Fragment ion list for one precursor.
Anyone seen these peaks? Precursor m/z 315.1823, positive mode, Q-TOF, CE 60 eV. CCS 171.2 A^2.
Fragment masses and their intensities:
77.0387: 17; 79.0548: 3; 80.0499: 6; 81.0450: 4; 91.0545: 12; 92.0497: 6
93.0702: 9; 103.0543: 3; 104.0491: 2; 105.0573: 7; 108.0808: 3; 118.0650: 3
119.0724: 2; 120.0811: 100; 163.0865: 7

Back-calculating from [M+H]+, 315.1823 - 1.0073 yields a neutral mass of 314.1750 Da.
Entry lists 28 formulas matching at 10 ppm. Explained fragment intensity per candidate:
C14H23FN4O3 -1.3 ppm, 100%
C17H22N4O2 +2.4 ppm, 100%
C15H27N2O3P -2.9 ppm, 100%
C12H23ClN8 +5.1 ppm, 100%
Fragment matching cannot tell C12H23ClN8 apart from C17H22N4O2; the correct formula is C17H22N4O2 (+2.4 ppm, RDBE 9).
Consistent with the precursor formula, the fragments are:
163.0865 C9H11N2O+, loss of C8H12N2O
120.0811 C8H10N+, loss of C9H13N3O2
105.0573 C7H7N+, loss of C10H16N3O2
103.0543 C8H7+, loss of C9H16N4O2
92.0497 C6H6N+, loss of C11H17N3O2
91.0545 C7H7+, loss of C10H16N4O2
81.0450 C4H5N2+, loss of C13H18N2O2
80.0499 C5H6N+, loss of C12H17N3O2
77.0387 C6H5+, loss of C11H18N4O2
Suggested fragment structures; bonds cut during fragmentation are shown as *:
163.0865 *C(=O)NCc1cnc(C)cc1C
120.0811 *Cc1cnc(C)cc1C
105.0573 *c1cnc(C)cc1C
81.0450 *C(*)c1cn[nH]c1
Confirmed: Cc1cc(C)c(CNC(=O)C2CCCOC2c2cn[nH]c2)cn1 (C17H22N4O2).
